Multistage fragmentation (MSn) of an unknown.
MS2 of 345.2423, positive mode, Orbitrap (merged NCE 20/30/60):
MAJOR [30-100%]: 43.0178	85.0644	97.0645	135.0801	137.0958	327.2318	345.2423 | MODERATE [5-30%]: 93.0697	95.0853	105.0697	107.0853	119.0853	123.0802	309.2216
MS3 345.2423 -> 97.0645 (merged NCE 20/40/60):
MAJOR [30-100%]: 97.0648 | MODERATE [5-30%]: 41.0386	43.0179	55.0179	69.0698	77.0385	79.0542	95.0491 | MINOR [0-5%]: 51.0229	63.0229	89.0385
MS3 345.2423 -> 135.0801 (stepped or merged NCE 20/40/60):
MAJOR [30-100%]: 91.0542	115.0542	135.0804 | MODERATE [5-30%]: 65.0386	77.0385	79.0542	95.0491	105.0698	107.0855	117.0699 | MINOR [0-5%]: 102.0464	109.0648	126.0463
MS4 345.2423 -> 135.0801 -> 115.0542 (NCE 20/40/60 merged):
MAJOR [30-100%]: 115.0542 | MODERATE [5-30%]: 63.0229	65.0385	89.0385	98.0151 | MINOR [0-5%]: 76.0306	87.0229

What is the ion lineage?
C22H33O3+ -(C16H24O2)-> C6H9O+
C22H33O3+ -(C13H22O2)-> C9H11O+ -(H4O)-> C9H7+
How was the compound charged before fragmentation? [M+H]+
Best-fit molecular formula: C22H32O3
Compound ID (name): medrysone
What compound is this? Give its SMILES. CC(=O)C1CCC2C3CC(C)C4=CC(=O)CCC4(C)C3C(O)CC12C
